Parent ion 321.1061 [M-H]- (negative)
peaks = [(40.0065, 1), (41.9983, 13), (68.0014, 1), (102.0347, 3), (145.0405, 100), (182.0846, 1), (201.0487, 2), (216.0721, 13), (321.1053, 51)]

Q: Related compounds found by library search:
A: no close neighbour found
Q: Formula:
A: C19H18N2OS
Q: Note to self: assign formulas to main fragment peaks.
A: 216.0721 C12H12N2S-; 41.9983 CNO-
Q: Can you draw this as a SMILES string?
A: Cc1cc(C)c(-c2csc(NC(=O)c3ccccc3)n2)c(C)c1
Q: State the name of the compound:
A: INH6
Q: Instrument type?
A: Orbitrap ID-X, MSn scans merged into one pseudo-MS2
Q: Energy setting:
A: stepped or merged NCE 20/40/45/60
